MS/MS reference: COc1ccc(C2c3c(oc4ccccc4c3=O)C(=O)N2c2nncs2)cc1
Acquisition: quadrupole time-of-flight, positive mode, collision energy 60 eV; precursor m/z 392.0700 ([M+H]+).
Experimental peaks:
(84.986;18) (114.034;19) (121.030;14) (127.992;10) (142.029;8) (145.067;9) (163.992;10) (172.040;27) (200.035;31) (201.996;7) (229.006;17) (256.018;100)
